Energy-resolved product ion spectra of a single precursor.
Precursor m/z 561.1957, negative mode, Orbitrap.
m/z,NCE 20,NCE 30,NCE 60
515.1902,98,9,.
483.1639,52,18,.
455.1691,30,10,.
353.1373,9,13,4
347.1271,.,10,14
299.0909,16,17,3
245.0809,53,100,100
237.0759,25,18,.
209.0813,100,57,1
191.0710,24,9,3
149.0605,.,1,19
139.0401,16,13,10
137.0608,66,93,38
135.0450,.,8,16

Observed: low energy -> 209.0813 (C11H13O4-) base peak; high energy -> 245.0809 (C14H13O4-) base peak.
adduct: [M+HCOO]-
fragments: 515.1902 C27H31O10-, 483.1639 C26H27O9-, 455.1691 C25H27O8-, 353.1373 C21H21O5-, 347.1271 C22H19O4-, 299.0909 C17H15O5-, 245.0809 C14H13O4-, 237.0759 C12H13O5-
formula: C27H32O10
np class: Terpenoids; Triterpenoids
smiles: COC(=O)C(O)C1C2(C)CC3(O)C(C(=O)C2O)C24OC25CC(=O)OC(c2ccoc2)C5(C)CCC4C13C
main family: Meliaceae
